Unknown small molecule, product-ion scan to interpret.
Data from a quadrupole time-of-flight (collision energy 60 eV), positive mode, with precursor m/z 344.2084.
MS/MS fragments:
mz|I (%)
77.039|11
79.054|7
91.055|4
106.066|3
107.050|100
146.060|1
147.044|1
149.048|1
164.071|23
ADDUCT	[M+H]+
NEUTRAL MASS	343.2008
PRECURSOR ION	C18H26N5O2+
FRAGMENTS	164.071 C9H10NO2+, 107.050 C7H7O+, 77.039 C6H5+
DIAGNOSTIC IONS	91.055 = benzyl/tropylium, 77.039 = phenyl
FORMULA	C18H25N5O2
RDBE	9
GROUPS	amide, tertiary amine, benzene ring, pyrrolidine
SMILES	Cc1nc(C)n(CC2CCCN2Cc2cccc(OCC(N)=O)c2)n1
NAME	2-[3-({2-[(3,5-dimethyl-1H-1,2,4-triazol-1-yl)methyl]pyrrolidin-1-yl}methyl)phenoxy]acetamide
